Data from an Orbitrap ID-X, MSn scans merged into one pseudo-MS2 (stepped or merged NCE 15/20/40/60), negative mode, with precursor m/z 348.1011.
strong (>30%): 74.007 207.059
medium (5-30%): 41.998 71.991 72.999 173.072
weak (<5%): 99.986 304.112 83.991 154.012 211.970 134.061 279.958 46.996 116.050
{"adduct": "[M-H]-", "neutral_mass": "349.1096", "formula": "C16H19N3O4S", "class": "Beta lactams", "np_class": "Amino acids and Peptides; β-lactams; Penicillins", "groups": "carboxylic acid; amide; lactam; primary amine; thioether; benzene ring", "smiles": "CC1(C)SC2C(NC(=O)C(N)c3ccccc3)C(=O)N2C1C(=O)O", "name": "Ampicillin", "reported_from": "Streptomyces niveus, Streptomyces koyangensis, Streptomyces hygroscopicus, among others"}
